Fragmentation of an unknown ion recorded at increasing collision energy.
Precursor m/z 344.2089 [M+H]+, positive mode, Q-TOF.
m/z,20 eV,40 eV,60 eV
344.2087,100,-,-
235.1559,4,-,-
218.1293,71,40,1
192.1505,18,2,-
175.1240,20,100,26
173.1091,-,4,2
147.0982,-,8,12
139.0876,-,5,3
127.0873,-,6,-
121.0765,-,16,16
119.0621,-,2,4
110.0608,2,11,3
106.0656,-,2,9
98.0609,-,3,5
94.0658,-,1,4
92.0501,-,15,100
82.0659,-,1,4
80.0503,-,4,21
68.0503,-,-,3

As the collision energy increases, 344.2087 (C18H26N5O2+) gives way to 92.0501 (C6H6N+) as the dominant ion.
- Dominant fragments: 218.1293 C12H16N3O+, 192.1505 C11H18N3+, 175.1240 C11H15N2+, 121.0765 C7H9N2+, 110.0608 C6H8NO+, 92.0501 C6H6N+, 80.0503 C5H6N+
- What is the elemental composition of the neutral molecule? C18H25N5O2
- Inferred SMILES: Cc1noc(C)c1CNC(=O)NC1CCN(Cc2ccncc2)CC1
